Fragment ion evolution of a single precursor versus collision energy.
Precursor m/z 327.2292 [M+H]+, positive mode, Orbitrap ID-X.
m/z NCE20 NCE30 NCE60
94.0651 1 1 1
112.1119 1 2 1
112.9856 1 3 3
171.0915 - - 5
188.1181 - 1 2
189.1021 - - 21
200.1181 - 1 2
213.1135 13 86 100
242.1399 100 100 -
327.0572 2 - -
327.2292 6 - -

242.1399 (C13H16N5+) is most intense at low collision energy but is overtaken by 213.1135 (C12H13N4+) at high collision energy.
FRAGMENTS: 242.1399 C13H16N5+, 213.1135 C12H13N4+
FORMULA: C18H26N6
SMILES: C(CCC)N1CN=C(Nc2nc(C)c3cc(CC)ccc3n2)NC1
